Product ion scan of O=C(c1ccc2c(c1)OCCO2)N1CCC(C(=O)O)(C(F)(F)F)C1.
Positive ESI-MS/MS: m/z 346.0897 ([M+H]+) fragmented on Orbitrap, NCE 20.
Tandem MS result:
163.0387 100 / 228.0476 7 / 346.0887 53
